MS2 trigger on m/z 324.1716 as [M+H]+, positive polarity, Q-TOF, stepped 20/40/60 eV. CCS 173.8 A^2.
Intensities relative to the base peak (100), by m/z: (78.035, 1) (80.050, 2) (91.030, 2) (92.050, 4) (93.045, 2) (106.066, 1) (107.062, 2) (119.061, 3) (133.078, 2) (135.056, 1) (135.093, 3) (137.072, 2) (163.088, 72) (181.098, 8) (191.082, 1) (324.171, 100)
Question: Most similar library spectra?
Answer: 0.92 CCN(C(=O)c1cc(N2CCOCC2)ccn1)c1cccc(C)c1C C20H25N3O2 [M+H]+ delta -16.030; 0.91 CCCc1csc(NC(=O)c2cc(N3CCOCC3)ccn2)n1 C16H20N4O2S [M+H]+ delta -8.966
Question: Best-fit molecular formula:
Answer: C19H21N3O2
Question: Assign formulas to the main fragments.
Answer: 163.088 C9H11N2O+; 135.093 C8H11N2+; 92.050 C6H6N+
Question: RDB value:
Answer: 11
Question: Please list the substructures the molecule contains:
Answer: amide, benzene ring, pyridine, morpholine
Question: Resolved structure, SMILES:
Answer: O=C(c1cc(N2CCOCC2)ccn1)N1CCCc2ccccc21
